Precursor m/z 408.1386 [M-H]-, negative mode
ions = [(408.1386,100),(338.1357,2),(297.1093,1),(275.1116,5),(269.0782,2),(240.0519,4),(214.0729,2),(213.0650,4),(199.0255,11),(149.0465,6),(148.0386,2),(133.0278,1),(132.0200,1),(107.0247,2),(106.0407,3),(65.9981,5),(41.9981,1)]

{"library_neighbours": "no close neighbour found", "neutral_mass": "409.1474", "candidate_formulas": "C22H21ClFN5 (-2.6 ppm), C17H23F4N3O2S (+2.8 ppm), C17H18F3N7O2 (-3.7 ppm), C15H25F5NO4P (+4.3 ppm), C15H27ClF3NO6 (-4.9 ppm); 74 CHNOPSFCl formulas within 5 ppm", "formula": "C17H18F3N7O2", "groups": "amide, tertiary amine, piperazine, pyrazole, trifluoromethyl", "smiles": "Cc1c(C(=O)N2CCN(CC(F)(F)F)CC2)cnn1-c1nn2cccc2c(=O)[nH]1", "instrument": "Orbitrap ID-X", "collision_energy": "NCE 20/60 merged"}
